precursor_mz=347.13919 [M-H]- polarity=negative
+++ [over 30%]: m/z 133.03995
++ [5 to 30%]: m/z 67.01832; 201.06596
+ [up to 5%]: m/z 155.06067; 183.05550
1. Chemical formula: C21H20N2O3
2. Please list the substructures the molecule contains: amide; benzene ring; furan
3. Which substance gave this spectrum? N-{2-[(2-phenylbutanoyl)amino]phenyl}-2-furamide
4. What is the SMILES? c1cccc(C(CC)C(=O)Nc2ccccc2NC(=O)c2ccco2)c1
5. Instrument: Orbitrap ID-X
6. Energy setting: NCE 60%
